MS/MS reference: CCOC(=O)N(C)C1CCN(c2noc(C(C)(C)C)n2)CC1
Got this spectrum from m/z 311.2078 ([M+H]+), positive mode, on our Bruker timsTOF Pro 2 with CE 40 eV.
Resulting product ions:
+ (up to 5%): 80.050 [C5H6N+] 98.036 [C3H4N3O+] 151.075 [C9H11O2+] 193.122. ++ (5 to 30%): 82.066 [C5H8N+] 109.077 [C6H9N2+] 124.087 [C6H10N3+] 152.082 [C7H10N3O+] 180.114 [C9H14N3O+]. +++ (over 30%): 154.098 [C7H12N3O+] 208.145 [C11H18N3O+].
Collision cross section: 177.7
